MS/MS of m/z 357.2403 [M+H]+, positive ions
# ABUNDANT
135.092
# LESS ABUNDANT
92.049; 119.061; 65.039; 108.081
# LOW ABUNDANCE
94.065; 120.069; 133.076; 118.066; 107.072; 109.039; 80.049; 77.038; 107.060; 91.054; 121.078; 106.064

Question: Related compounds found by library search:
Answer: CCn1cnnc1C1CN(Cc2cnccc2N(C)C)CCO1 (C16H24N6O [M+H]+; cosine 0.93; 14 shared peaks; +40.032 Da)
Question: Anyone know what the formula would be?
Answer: C19H28N6O
Question: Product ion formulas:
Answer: 135.092 C8H11N2+; 119.061 C7H7N2+; 108.081 C7H10N+; 94.065 C6H8N+; 92.049 C6H6N+
Question: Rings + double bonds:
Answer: 9
Question: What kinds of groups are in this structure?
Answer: lactam, secondary amine, pyridine, imidazole
Question: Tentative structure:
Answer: CCN1C(=O)CC(CNCc2cnccc2N(C)C)C1c1nccn1C
Question: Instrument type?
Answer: Bruker timsTOF Pro 2
Question: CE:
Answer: 60 eV
Question: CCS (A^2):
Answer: 185.5
